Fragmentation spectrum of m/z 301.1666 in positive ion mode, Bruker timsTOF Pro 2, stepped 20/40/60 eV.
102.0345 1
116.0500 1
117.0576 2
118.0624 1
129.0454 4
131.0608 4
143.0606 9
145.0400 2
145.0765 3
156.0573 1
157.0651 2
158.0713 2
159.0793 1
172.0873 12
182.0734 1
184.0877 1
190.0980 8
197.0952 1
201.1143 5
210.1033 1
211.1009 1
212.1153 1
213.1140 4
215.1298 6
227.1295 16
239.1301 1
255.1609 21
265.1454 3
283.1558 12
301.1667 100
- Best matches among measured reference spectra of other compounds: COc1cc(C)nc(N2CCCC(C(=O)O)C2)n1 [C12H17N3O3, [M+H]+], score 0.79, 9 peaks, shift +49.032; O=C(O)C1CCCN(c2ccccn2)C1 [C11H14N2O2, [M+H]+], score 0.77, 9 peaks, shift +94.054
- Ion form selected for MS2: [M+H]+
- Exact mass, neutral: 300.1586
- Deduce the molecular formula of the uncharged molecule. C16H20N4O2
- Major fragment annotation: 283.1558 C16H19N4O+, 255.1609 C15H19N4+, 227.1295 C13H15N4+
- What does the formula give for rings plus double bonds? 9
- Canonical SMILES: CN(C)c1nc(N2CCCC(C(=O)O)C2)nc2ccccc12
